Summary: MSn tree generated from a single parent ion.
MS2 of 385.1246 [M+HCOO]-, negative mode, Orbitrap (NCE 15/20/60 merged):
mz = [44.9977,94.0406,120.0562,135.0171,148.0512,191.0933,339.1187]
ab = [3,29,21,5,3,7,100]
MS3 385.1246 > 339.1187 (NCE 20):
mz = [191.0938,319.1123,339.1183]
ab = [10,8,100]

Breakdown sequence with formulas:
C15H16F3N6O3- -(CH2O2)-> C14H14F3N6O-
{"formula": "C14H15F3N6O", "smiles": "O=C(C1CCc2n[nH]nc2C1)N1CCn2c(cnc2C(F)(F)F)C1"}
